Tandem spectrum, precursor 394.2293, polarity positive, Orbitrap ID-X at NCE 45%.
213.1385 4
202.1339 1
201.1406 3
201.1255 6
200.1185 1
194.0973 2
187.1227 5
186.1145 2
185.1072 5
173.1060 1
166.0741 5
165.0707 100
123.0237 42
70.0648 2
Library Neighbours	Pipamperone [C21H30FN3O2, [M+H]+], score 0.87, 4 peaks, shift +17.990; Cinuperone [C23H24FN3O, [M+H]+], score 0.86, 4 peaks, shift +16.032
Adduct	[M+H]+
Neutral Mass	393.2216
Candidate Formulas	C24H28FN3O (+1.0 ppm), C27H27N3 (+3.9 ppm), C16H27N9O3 (-4.2 ppm), C18H30F3N3O3 (-4.8 ppm); 26 CHNOPSFCl formulas within 5 ppm
Formula	C24H28FN3O
Fragments	213.1385 C14H17N2+, 201.1255 C12H15N3+, 187.1227 C12H15N2+, 185.1072 C12H13N2+, 165.0707 C10H10FO+, 123.0237 C7H4FO+
Class	Carbonyl compounds
Groups	ketone, tertiary amine, aniline nitrogen, benzene ring, piperidine, aryl fluoride
Smiles	CN1CCN2c3c(cccc31)C1CN(CCCC(=O)c3ccc(F)cc3)CCC12
Name	lumateperone
